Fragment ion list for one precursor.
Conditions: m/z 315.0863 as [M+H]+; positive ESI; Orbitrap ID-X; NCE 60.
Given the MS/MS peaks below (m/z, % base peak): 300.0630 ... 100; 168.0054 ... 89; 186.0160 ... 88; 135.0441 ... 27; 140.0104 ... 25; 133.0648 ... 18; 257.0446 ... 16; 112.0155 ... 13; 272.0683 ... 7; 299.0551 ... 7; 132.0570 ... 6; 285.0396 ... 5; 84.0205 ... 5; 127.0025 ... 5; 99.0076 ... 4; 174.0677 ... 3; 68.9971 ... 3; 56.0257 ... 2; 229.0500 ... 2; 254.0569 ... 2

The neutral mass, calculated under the [M+H]+ assumption, is 315.0863 - 1.0073 = 314.0790 Da.
The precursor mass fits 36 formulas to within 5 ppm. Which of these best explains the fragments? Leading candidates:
C17H14O6 0.0 ppm, 100%
C13H10F4N4O -0.2 ppm, 79%
C8H16FN4O6P -0.4 ppm, 93%
C15H16F2O3S +0.6 ppm, 99%
C14H15FO7 -3.7 ppm, 67%
Rather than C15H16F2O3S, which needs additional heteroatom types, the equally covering C17H14O6 is selected (0.0 ppm, RDBE 11).
How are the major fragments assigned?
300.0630 C16H12O6+, loss of a methyl radical (CH3)
299.0551 C16H11O6+, loss of CH4
285.0396 C15H9O6+, loss of C2H6
272.0683 C15H12O5+, loss of C2H3O
257.0446 C14H9O5+, loss of C3H6O
135.0441 C8H7O2+, loss of C9H8O4
Proposed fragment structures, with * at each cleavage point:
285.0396 *Oc1ccc(-c2cc(=O)c3c(O)c(O*)c(O)cc3o2)cc1
What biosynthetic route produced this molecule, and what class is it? Shikimates and Phenylpropanoids > Flavonoids > Flavones
Everything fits Pectolinarigenin, C17H14O6, SMILES COc1ccc(-c2cc(=O)c3c(O)c(OC)c(O)cc3o2)cc1.
